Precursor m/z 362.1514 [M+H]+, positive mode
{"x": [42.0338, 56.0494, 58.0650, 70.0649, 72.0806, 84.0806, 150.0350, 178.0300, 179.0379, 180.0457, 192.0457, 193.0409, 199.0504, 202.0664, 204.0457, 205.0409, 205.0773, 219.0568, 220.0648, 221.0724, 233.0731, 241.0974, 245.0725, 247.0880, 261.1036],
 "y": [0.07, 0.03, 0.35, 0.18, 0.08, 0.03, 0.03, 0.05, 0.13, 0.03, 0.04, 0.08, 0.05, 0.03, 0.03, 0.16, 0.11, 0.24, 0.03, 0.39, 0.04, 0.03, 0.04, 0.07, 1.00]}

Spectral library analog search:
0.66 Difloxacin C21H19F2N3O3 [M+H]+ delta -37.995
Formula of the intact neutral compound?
C18H20FN3O4
Which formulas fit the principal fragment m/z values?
261.1036 C14H14FN2O2+, 221.0724 C11H10FN2O2+, 219.0568 C11H8FN2O2+, 205.0773 C11H10FN2O+, 205.0409 C10H6FN2O2+, 179.0379 C9H6FNO2+, 70.0649 C4H8N+, 58.0650 C3H8N+
DBE:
10
Chemotaxonomic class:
Organoheterocyclic compounds > Quinolines and derivatives > Quinoline carboxylic acids
Which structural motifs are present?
carboxylic acid, tertiary amine, aniline nitrogen, benzene ring, pyridine, piperazine, aryl fluoride
Proposed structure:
CC1COc2c(N3CCN(C)CC3)c(F)cc3c(=O)c(C(=O)O)cn1c23
Putative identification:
Levofloxacin
Occurrence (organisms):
Streptomyces hygroscopicus
Which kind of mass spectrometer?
Orbitrap ID-X
Which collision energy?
NCE 60%
